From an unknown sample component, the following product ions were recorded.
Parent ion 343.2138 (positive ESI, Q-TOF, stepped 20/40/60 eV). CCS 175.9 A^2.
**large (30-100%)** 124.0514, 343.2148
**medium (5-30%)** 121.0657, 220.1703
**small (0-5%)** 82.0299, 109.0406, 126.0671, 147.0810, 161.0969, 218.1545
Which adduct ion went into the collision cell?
[M+H]+
Give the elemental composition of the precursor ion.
C19H27N4O2+
Assign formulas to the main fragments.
220.1703 C14H22NO+, 147.0810 C10H11O+, 124.0514 C5H6N3O+, 121.0657 C8H9O+, 82.0299 C4H4NO+
Loss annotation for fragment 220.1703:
C5H5N3O
Which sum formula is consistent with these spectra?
C19H26N4O2
What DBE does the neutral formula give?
9
Does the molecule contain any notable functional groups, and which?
amide, methoxy, aniline nitrogen, benzene ring, piperidine, pyrazole
Elucidated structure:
COc1ccc(CCC2CCN(C(=O)c3cnn(C)c3N)CC2)cc1
